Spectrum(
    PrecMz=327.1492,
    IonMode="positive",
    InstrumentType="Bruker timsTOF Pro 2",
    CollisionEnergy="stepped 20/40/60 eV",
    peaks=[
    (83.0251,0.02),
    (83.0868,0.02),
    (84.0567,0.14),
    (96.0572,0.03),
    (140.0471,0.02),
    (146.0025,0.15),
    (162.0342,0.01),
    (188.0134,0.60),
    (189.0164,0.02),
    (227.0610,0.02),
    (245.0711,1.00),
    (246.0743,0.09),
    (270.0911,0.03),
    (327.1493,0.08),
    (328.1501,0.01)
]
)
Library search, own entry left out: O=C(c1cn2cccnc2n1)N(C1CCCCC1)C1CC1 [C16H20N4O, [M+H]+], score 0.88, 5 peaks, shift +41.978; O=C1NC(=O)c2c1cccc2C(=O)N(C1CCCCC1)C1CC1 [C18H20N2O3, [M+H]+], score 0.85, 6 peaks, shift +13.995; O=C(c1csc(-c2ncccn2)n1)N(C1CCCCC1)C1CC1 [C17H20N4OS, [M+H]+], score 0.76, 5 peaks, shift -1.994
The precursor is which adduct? [M+H]+
Neutral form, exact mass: 326.1413
Q: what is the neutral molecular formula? C14H22N4O3S
Annotated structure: Cc1nnc(S(=O)(=O)CC(=O)NC2CC2)n1C1CCCCC1
Best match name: 2-[(4-cyclohexyl-5-methyl-4H-1,2,4-triazol-3-yl)sulfonyl]-N-cyclopropylacetamide
